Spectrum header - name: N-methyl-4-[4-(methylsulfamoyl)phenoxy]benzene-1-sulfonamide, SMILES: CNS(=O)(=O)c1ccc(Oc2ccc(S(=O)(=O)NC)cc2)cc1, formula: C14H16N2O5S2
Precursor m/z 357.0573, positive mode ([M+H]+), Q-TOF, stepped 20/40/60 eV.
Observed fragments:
115.055:5 139.055:35[C11H7+] 140.062:13[C11H8+] 141.070:8[C11H9+] 167.050:11[C12H7O+] 168.058:100[C12H8O+] 170.097:6 262.054:6[C13H12NO3S+] 278.049:15 326.015:64[C13H12NO5S2+]
CCS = 193.3
